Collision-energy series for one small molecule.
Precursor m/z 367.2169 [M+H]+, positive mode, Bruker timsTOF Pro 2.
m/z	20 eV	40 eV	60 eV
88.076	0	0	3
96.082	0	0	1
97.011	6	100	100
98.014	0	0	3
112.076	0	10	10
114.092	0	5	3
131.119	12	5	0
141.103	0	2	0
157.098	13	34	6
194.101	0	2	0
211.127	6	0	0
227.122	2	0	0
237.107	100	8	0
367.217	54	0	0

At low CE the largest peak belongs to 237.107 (C12H17N2OS+); by high CE, 97.011 (C5H5S+) is largest.
- Peak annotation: 237.107 C12H17N2OS+, 157.098 C7H13N2O2+, 131.119 C6H15N2O+, 112.076 C6H10NO+, 97.011 C5H5S+
- What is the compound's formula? C18H30N4O2S
- Give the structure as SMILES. N(CC1CCN(Cc2cccs2)CC1)C(=O)NCC1CN(C)CCO1
